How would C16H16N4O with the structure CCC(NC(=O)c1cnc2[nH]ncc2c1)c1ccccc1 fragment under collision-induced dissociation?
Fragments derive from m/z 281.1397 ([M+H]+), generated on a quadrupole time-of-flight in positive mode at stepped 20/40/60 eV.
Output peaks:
[281.1402,100]
[148.0516,48]
[163.0624,44]
[134.0973,33]
[91.0549,32]
[118.0409,29]
[136.0516,28]
[120.0560,6]
